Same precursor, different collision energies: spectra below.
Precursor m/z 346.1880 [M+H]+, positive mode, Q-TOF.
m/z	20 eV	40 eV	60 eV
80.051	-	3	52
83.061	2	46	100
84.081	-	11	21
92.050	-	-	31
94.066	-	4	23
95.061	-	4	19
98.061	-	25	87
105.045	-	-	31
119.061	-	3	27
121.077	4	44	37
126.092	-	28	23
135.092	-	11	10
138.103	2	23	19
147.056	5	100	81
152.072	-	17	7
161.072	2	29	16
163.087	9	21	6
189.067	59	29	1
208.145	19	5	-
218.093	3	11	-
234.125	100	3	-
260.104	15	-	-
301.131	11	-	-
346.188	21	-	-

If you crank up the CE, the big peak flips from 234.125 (C12H16N3O2+) to 83.061 (C4H7N2+).
- What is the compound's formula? C17H23N5O3
- Annotation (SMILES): C1CC(=O)N(CC)C(c2ccnn2C)C1C(=O)Nc1c(C)noc1C
